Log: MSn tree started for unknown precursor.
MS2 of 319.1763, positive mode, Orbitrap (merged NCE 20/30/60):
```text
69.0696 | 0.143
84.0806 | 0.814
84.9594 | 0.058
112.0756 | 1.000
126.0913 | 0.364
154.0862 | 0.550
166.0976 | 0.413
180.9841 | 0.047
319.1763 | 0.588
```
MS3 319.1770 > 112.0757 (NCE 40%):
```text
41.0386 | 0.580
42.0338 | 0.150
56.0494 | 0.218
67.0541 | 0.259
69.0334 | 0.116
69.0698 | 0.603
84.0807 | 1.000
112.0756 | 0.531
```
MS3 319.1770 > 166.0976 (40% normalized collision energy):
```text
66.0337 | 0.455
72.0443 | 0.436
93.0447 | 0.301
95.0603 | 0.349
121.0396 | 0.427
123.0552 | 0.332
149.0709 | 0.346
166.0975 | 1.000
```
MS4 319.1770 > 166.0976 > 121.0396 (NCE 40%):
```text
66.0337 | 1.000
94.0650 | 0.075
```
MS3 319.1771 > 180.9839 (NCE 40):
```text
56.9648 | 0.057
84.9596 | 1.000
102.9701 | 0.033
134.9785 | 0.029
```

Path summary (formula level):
C16H23N4O3+ -(C10H13N3O2)-> C6H10NO+
C16H23N4O3+ -(C8H11NO2)-> C8H12N3O+ -(C2H7N)-> C6H5N2O+
{"adduct": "[M+H]+", "formula": "C16H22N4O3", "smiles": "CC(=O)N1CCCC(C(=O)Nc2cc(C(=O)N(C)C)ccn2)C1"}
